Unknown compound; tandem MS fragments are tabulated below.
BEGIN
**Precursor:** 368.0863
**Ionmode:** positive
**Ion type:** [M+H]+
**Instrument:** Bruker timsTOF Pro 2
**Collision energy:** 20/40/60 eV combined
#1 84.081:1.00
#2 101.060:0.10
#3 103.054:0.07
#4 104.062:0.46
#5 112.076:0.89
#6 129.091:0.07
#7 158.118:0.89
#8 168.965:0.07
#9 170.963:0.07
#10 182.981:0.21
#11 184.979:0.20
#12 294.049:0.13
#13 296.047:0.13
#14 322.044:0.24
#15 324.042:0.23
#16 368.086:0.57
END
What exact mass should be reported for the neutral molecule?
367.0783
To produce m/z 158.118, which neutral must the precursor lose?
C9H7BrO
What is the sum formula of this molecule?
C17H22BrNO3
Can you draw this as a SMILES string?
CCOC(=O)C1CCCN(C(=O)CCc2cccc(Br)c2)C1
